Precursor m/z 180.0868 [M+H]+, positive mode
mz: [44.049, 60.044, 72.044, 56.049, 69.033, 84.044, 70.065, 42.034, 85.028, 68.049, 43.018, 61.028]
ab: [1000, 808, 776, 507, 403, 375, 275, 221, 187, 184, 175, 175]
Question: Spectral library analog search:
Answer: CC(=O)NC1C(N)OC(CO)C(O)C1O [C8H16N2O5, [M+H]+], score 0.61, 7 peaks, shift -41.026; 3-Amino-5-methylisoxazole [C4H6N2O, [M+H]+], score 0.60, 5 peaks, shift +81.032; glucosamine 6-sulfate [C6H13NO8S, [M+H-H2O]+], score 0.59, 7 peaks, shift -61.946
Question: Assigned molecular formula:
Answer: C6H13NO5
Question: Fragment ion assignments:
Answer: 85.028 C4H5O2+; 84.044 C4H6NO+; 72.044 C3H6NO+; 69.033 C4H5O+; 60.044 C2H6NO+; 56.049 C3H6N+; 44.049 C2H6N+; 42.034 C2H4N+
Question: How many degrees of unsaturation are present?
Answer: 1
Question: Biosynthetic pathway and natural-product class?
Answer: Carbohydrates; Aminosugars and aminoglycosides; Aminosugars
Question: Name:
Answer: 2-Amino-2-deoxymannose
Question: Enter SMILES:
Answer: C(O)(C(N)C=O)C(O)C(O)CO
Question: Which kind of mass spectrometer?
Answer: Orbitrap ID-X
Question: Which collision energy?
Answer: 60% (normalized)
